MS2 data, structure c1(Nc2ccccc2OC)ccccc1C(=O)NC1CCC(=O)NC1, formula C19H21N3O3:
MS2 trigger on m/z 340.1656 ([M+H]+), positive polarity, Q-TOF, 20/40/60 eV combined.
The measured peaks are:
226.0872 (100.0) "C14H12NO2+"; 211.0637 (87.3) "C13H9NO2+"; 183.0686 (33.0) "C12H9NO+"; 154.0657 (11.7) "C11H8N+"; 155.0730 (6.5) "C11H9N+"; 340.1659 (3.1) "C19H22N3O3+"; 129.0579 (2.8) "C9H7N+"; 182.0606 (2.7) "C12H8NO+"
Ion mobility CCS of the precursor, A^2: 184.4
